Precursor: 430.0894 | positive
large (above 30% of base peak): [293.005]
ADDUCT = [M+H]+
NEUTRAL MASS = 429.0817
CANDIDATE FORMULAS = C13H24F4NO4PS2 (+0.2 ppm), C20H19N3O4S2 (+1.0 ppm), C22H20ClNO4S (+4.6 ppm); 126 CHNOPSFCl formulas within 5 ppm
FORMULA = C20H19N3O4S2
FRAGMENTS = 293.005 C12H9N2O3S2+
SMILES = CCOc1ccc(NC(=O)CSc2ccc(S(=O)(=O)c3ccccc3)nn2)cc1
NAME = 2-{[6-(BENZENESULFONYL)PYRIDAZIN-3-YL]SULFANYL}-N-(4-ETHOXYPHENYL)ACETAMIDE
INSTRUMENT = Orbitrap ID-X
COLLISION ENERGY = NCE 15%
